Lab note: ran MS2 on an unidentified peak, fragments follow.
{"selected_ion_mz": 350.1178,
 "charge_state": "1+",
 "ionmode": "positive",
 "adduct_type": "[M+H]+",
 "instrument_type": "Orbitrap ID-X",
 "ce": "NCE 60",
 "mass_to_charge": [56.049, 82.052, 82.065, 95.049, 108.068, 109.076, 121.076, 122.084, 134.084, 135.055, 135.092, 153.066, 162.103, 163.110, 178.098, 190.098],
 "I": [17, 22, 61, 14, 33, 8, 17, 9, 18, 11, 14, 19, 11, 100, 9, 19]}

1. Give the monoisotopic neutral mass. 349.1096
2. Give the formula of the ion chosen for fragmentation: C16H20N3O4S+
3. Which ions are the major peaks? 190.098 C10H12N3O+; 163.110 C9H13N3+; 153.066 C7H9N2O2+; 134.084 C8H10N2+; 121.076 C7H9N2+; 108.068 C6H8N2+; 82.065 C5H8N+; 82.052 C4H6N2+
4. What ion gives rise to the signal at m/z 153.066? C7H9N2O2+
5. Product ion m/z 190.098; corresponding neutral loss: C6H8O3S
6. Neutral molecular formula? C16H19N3O4S
7. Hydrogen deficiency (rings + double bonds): 9
8. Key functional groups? carboxylic acid; sulfonamide; benzene ring; piperidine; imidazole
9. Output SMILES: Cc1[nH]c(C2CCN(S(=O)(=O)c3ccccc3)CC2)nc1C(=O)O
